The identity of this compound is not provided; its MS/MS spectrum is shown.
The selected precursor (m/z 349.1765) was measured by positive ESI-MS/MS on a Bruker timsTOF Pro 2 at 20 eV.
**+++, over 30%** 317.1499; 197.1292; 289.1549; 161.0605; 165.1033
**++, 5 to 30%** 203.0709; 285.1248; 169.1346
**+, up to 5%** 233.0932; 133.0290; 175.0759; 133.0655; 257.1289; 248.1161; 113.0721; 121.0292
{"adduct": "[M+H]+", "formula": "C18H24N2O5", "smiles": "C=CCOc1ccccc1C(=O)N1CCN(C(=O)C(OC)OC)CC1"}
